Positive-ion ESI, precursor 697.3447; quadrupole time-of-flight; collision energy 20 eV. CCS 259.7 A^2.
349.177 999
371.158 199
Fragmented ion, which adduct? [2M+H]+. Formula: C18H24N2O5. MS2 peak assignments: 349.177 C18H25N2O5+.
